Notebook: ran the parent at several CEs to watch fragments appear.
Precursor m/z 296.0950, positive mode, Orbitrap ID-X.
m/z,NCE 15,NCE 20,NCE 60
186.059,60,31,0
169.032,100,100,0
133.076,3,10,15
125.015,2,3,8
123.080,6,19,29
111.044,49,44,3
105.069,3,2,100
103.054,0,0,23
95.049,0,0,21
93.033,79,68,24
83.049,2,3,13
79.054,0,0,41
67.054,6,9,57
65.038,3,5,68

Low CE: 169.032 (C8H9O2S+) most intense. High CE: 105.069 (C8H9+) most intense.
{"adduct": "[M+H]+", "formula": "C14H17NO4S", "smiles": "C1(C(=O)O)C=CC(NS(=O)(=O)c2ccc(C)c(C)c2)C1"}
